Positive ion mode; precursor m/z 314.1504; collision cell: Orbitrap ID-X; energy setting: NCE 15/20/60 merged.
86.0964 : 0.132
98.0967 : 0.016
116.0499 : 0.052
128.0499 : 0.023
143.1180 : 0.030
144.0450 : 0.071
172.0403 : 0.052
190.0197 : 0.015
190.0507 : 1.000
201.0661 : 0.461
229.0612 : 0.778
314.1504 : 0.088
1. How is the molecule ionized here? [M+H]+
2. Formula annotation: C17H19N3O3
3. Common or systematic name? 4-hydroxy-N-[2-(3-methylpyrrolidin-1-yl)-2-oxoethyl]quinoline-3-carboxamide
4. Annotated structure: CC1CCN(C(=O)CNC(=O)c2c[nH]c3ccccc3c2=O)C1
